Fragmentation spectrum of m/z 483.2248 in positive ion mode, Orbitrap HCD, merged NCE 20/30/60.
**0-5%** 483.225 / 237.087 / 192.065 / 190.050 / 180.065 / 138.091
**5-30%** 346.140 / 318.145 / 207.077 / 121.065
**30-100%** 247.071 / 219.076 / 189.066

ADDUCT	[M+H]+
FORMULA	C25H30N4O6
FRAGMENTS	346.140 C17H20N3O5+, 318.145 C16H20N3O4+, 247.071 C12H11N2O4+, 219.076 C11H11N2O3+, 189.066 C10H9N2O2+
CLASS	Carboxylic acids and derivatives / Amino acids, peptides, and analogues
GROUPS	amide; phenol; methoxy; benzene ring; pyrimidine
SMILES	COc1cc2ncn(CC(=O)NC(C(=O)NCCc3ccc(O)cc3)C(C)C)c(=O)c2cc1OC
